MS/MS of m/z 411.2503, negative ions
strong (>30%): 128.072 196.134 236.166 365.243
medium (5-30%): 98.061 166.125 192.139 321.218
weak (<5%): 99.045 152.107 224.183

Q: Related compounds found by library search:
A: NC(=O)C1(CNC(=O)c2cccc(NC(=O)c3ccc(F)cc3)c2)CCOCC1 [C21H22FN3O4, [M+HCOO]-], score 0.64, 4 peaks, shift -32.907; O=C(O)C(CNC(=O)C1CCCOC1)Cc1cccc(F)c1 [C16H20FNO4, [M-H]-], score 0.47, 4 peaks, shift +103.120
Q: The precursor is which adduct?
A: [M+HCOO]-
Q: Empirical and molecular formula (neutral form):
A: C20H34N2O4
Q: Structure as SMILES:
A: CC1CC(C(=O)NC(C)(C)C2CCN(C(=O)C3COC(C)C3)CC2)CO1
Q: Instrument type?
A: Bruker timsTOF Pro 2
Q: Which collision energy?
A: 40 eV
Q: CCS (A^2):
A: 208.5
